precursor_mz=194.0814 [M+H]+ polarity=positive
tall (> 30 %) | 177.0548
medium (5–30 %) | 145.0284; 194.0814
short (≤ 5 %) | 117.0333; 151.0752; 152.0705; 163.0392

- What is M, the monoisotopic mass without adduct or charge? 193.0739
- Formulas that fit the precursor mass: C10H11NO3 (+1.2 ppm), C8H13F2NS (+2.3 ppm), C7H12FNO4 (-4.7 ppm)
- Empirical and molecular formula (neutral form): C10H11NO3
- Name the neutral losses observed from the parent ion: H3N (ammonia) to 177.0548
- Classification: Phenylpropanoids and polyketides > Cinnamic acids and derivatives > Hydroxycinnamic acids and derivatives
- Name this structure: Ferulamide
- Elucidated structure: NC(=O)C=Cc1ccc(O)c(OC)c1
- Occurs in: Hypecoum imberbe
- Which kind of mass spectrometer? Orbitrap ID-X
- CE: NCE 20%
